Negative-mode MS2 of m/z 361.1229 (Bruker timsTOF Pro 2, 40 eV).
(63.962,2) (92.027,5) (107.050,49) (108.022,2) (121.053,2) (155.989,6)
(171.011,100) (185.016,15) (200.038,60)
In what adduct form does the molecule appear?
[M-H]-
Molecular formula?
C18H22N2O4S
Can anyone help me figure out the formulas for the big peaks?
200.038 C8H10NO3S-; 171.011 C7H7O3S-; 107.050 C7H7O-
Deduced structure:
COc1ccc(S(=O)(=O)N(C)CC(=O)Nc2c(C)cccc2C)cc1
Which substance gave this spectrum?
N-(2,6-dimethylphenyl)-2-(N-methyl-4-methoxybenzenesulfonamido)acetamide
